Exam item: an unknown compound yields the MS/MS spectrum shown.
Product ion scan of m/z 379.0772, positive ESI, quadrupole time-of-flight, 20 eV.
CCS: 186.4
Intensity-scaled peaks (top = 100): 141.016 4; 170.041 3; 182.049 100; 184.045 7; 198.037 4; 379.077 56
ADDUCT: [M+H]+
NEUTRAL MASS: 378.0695
PRECURSOR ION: C17H14ClF2N4O2+
FRAGMENTS: 198.037 C9H6F2NO2+; 170.041 C8H6F2NO+; 141.016 C7H3F2O+
FORMULA: C17H13ClF2N4O2
SMILES: C(=O)(CNC(=O)c1ccc(F)cc1F)Nc1nc2cc(Cl)ccc2n1C
